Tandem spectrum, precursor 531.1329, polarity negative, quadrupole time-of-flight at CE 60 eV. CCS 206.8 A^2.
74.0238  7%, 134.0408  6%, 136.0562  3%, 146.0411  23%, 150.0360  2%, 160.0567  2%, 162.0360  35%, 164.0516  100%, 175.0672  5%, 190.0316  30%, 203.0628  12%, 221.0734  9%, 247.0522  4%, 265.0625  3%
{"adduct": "[2M-H]-", "neutral_mass": "266.0703", "formula": "C12H11FN2O4", "precursor_ion": "C24H21F2N4O8-", "smiles": "O=C(O)CNC(=O)C1CC(=O)Nc2cc(F)ccc21"}
